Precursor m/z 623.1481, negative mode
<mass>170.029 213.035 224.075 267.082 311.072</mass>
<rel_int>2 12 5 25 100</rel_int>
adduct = [2M-H]-
formula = C13H16N2O5S
fragments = 224.075 C11H14NO2S-
name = 1-(3-carbamoyl-4-methylbenzenesulfonyl)pyrrolidine-3-carboxylic acid
smiles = Cc1ccc(S(=O)(=O)N2CCC(C(=O)O)C2)cc1C(N)=O
instrument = Bruker timsTOF Pro 2
collision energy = 20/40/60 eV combined
ccs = 226.8
